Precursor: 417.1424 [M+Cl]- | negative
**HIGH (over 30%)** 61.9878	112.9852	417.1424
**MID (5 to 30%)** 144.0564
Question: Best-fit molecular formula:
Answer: C17H21F3N6O
Question: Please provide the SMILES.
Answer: C(=O)(NCc1ccnc(-n2ccnc2)c1)NCC1CCN(CC(F)(F)F)C1
Question: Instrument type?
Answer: Orbitrap ID-X
Question: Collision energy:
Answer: stepped or merged NCE 20/30/60
